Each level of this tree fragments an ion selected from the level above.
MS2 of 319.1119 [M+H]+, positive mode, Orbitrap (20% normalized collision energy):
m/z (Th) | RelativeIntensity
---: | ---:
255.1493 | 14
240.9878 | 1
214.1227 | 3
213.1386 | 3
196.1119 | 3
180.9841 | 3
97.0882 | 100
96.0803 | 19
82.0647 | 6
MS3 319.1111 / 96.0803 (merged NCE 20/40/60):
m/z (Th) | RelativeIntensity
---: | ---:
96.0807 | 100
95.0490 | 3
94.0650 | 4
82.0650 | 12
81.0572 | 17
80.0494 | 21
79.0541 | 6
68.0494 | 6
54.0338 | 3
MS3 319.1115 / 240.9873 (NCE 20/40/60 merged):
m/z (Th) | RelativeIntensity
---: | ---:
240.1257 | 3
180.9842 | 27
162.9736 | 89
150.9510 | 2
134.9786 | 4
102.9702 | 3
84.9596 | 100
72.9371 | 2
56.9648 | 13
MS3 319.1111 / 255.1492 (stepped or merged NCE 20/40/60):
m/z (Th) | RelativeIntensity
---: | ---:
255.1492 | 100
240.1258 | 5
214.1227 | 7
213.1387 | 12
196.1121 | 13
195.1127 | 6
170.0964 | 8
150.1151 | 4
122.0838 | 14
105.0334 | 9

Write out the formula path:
C16H19N2O3S+, minus C10H9NO3S gives C6H10N+
Formula	C16H18N2O3S
Smiles	Cc1nc(S(=O)(=O)N2CCCC3CC32)c(-c2ccccc2)o1
